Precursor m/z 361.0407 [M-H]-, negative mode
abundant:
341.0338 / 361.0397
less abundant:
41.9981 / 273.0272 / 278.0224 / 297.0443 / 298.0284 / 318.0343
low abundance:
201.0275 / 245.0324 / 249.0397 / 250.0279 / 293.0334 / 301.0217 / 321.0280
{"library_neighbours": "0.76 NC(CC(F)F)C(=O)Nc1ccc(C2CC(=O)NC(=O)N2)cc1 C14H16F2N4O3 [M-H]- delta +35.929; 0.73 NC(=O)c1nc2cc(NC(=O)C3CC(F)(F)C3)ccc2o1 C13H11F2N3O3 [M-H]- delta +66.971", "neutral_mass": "362.0490", "formula": "C15H8F6N2O2", "fragments": "341.0338 C15H6F5N2O2-, 297.0443 C14H6F5N2-, 273.0272 C14H4F3N2O-, 245.0324 C13H4F3N2-, 41.9981 CNO-", "neutral_losses": "FH (hydrogen fluoride) to 341.0338", "diagnostic_ions": "41.9981 = cyanate", "class": "Phenylbenzimidazoles", "smiles": "Oc1ccc(C(F)(F)F)cc1-n1c(=O)[nH]c2cc(C(F)(F)F)ccc21", "instrument": "Orbitrap ID-X", "collision_energy": "stepped or merged NCE 20/45/60"}
